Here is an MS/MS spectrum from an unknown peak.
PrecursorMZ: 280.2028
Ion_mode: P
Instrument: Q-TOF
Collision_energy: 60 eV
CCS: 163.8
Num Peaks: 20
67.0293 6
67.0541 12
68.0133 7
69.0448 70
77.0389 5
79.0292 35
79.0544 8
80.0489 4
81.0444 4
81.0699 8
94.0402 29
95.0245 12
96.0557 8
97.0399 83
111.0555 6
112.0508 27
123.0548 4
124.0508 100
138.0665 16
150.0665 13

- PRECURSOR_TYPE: [M+H]+
- Precursor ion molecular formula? C15H26N3O2+
- What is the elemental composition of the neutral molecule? C15H25N3O2
- Count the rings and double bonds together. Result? 5
- functional_groups: alcohol; aniline nitrogen
- Propose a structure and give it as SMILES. CC(C)Oc1nccnc1N1CCC(O)CC(C)(C)C1
- Identity: 6,6-dimethyl-1-[3-(propan-2-yloxy)pyrazin-2-yl]azepan-4-ol
